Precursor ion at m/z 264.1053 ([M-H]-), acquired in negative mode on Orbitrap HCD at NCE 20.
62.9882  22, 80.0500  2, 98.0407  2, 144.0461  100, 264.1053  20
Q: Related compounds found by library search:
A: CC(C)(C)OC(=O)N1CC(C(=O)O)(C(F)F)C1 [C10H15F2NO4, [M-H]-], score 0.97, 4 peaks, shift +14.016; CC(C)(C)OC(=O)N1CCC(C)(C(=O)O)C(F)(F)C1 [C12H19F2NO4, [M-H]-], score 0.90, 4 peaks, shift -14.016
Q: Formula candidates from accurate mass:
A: C11H17F2NO4 (0.0 ppm), C9H20ClN5S (-0.8 ppm), C7H16FN7OS (+1.8 ppm), C14H19NO2S (-4.0 ppm), C11H21Cl2N3 (+5.0 ppm); 7 CHNOPSFCl formulas within 5 ppm
Q: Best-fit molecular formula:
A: C11H17F2NO4
Q: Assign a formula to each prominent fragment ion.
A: 144.0461 C6H7FNO2-
Q: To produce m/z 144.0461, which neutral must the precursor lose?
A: C5H9FO2
Q: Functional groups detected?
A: carboxylic acid, carbamate, piperidine
Q: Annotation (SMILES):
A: CC(C)(C)OC(=O)N1CCC(F)(F)C(C(=O)O)C1
